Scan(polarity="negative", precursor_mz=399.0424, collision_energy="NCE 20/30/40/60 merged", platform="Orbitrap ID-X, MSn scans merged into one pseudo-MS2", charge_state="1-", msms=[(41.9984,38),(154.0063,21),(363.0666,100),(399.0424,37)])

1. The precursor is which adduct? [M+Cl]-
2. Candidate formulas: C12H19ClF2O8 (-1.8 ppm), C13H20ClF3O4S (+1.9 ppm), C11H17ClN6O4S (+2.6 ppm), C18H18Cl2N2O2 (-4.2 ppm); 78 CHNOPSFCl formulas within 5 ppm
3. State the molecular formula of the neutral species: C18H18Cl2N2O2
4. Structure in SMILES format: O=C(NCCCCNC(=O)c1cccc(Cl)c1)c1cccc(Cl)c1
